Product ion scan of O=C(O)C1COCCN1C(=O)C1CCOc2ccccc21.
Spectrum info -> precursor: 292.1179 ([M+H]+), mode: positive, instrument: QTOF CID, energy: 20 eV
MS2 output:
Ion m/z,Abund %,Annotation
292.118,11.6,C15H18NO5+
246.113,2.3,C14H16NO3+
133.065,100.0,C9H9O+
132.066,50.2,C5H10NO3+
105.070,4.3,C8H9+
86.061,6.4,C4H8NO+
Collision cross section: 160.9
